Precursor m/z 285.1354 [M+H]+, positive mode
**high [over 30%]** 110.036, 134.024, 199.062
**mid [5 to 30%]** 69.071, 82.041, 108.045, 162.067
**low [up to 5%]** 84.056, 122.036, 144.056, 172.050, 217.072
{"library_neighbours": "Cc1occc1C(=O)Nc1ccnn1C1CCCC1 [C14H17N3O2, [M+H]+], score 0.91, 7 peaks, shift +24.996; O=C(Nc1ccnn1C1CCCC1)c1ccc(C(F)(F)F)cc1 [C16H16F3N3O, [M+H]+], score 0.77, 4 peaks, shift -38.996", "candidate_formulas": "C12H17FN4O3 (-1.2 ppm), C15H16N4O2 (+2.8 ppm), C12H26ClO3P (-9.5 ppm); 26 CHNOPSFCl formulas within 10 ppm", "formula": "C15H16N4O2", "smiles": "Cc1oc(C#N)cc1C(=O)Nc1ccnn1C(C)C1CC1", "name": "5-cyano-N-[1-(1-cyclopropylethyl)-1H-pyrazol-5-yl]-2-methylfuran-3-carboxamide", "instrument": "Bruker timsTOF Pro 2", "collision_energy": "40 eV", "ccs": "174.2"}
